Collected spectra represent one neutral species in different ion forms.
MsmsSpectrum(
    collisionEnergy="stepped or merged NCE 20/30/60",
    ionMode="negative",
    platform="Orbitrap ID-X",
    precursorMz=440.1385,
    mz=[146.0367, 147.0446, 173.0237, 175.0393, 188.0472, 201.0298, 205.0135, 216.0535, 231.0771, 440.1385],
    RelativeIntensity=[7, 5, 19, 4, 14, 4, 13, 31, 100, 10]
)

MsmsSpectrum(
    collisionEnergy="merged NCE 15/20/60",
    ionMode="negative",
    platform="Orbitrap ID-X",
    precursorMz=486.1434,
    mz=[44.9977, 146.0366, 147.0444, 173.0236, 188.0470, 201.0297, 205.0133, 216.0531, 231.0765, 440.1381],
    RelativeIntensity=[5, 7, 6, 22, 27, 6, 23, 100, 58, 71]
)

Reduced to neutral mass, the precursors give 441.1458 from 440.1385 as [M-H]-; 441.1452 from 486.1434 as [M+HCOO]-.
1. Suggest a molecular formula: C23H24ClN3O4
2. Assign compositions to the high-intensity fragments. from the [M-H]- precursor, 231.0771 C12H11N2O3-
3. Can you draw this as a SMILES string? COc1ccc(-c2ccc(=O)n(CCCC(=O)Nc3cccc(Cl)c3C)n2)cc1OC
